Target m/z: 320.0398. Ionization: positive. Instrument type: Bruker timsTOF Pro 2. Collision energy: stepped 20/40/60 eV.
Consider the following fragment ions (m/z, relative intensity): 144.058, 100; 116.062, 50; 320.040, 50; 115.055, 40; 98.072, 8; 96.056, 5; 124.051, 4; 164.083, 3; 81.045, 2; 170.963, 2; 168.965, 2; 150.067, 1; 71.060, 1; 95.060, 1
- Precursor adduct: [M+H]+
- What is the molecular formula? C14H14BrN3O
- Annotation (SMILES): Cn1cc(NC(=O)C2CC2c2ccc(Br)cc2)cn1
